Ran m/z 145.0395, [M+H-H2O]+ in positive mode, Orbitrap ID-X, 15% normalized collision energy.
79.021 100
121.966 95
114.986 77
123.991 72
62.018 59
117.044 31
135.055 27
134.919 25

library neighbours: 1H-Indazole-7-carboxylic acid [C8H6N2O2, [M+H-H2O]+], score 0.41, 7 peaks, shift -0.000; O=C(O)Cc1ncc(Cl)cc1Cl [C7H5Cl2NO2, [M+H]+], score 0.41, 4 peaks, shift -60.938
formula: C8H6N2O2
rdbe: 7
